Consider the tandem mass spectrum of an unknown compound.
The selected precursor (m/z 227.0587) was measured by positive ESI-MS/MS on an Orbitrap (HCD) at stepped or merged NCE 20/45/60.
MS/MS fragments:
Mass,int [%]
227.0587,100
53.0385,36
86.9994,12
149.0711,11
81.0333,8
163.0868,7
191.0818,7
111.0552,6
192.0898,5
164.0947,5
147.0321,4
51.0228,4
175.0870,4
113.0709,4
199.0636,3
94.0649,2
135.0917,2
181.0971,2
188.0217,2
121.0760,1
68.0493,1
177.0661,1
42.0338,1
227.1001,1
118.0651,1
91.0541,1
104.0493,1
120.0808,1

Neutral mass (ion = [M+H]+): 227.0587 - 1.0073 = 226.0514 Da.
5 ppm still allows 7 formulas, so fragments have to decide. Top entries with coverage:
C10H11ClN2O2 +2.3 ppm, 98%
C9H11N2O3P +3.1 ppm, 86%
C8H10N4O2S -4.5 ppm, 64%
m/z 191.0818: C10H11N2O2+ (C10H11ClN2O2); unassigned (C9H11N2O3P).
Fragments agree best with C10H11ClN2O2, which has 6 rings plus double bonds and a +2.3 ppm error.
Product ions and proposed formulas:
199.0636 C9H12ClN2O+, loss of carbon monoxide (CO)
192.0898 C10H12N2O2+, loss of a chlorine radical (Cl)
191.0818 C10H11N2O2+, loss of hydrogen chloride (ClH)
175.0870 C10H11N2O+, loss of ClHO
164.0947 C9H12N2O+, loss of CClO
163.0868 C9H11N2O+, loss of CHClO
149.0711 C8H9N2O+, loss of C2H3ClO
Substructure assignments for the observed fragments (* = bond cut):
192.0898 *Cc1c(C)c(=O)n2c(=O)c(C)c(C)n12
191.0818 *Cc1c(C)c(=O)n2c(=O)c(C)c(C)n12
Top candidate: Monochlorobimane, C10H11ClN2O2, SMILES Cc1c(C)n2c(CCl)c(C)c(=O)n2c1=O
Name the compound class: Organoheterocyclic compounds / Pyrazolopyrazoles
